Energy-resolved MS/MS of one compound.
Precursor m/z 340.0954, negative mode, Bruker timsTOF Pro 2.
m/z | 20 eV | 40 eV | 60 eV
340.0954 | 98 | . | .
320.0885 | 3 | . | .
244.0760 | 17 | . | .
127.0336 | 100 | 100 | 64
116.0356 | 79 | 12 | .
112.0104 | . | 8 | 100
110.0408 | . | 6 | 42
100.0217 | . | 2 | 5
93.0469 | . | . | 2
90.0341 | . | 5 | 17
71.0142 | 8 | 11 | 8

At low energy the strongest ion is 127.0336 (C5H7N2S-), but at high energy 112.0104 (C4H4N2S-) outgrows it.
Precursor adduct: [M-H]-. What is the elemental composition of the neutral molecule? C12H18F3N3O3S. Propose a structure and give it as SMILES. Cc1nc(NC(=O)N(CCC(F)(F)F)CC(O)CO)sc1C. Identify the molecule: 3-[(2S)-2,3-dihydroxypropyl]-1-(4,5-dimethyl-1,3-thiazol-2-yl)-3-(3,3,3-trifluoropropyl)urea.
